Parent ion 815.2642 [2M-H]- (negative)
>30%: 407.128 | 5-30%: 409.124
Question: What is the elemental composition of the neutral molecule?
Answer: C22H21ClN4O2
Question: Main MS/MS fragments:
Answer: 407.128 C22H20ClN4O2-
Question: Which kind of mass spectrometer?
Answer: Bruker timsTOF Pro 2
Question: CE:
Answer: 60 eV
Question: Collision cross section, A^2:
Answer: 270.2
